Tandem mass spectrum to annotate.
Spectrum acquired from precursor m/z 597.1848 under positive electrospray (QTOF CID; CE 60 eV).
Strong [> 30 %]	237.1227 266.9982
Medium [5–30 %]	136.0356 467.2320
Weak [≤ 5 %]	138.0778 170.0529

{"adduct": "[2M+Na]+", "neutral_mass": "287.0980", "precursor_ion": "C32H34N2NaO4S2+", "formula": "C16H17NO2S", "rdbe": "9", "groups": "amide; methoxy; thioether; benzene ring", "smiles": "c1(OC)cccc(NC(=O)CSc2ccc(C)cc2)c1"}
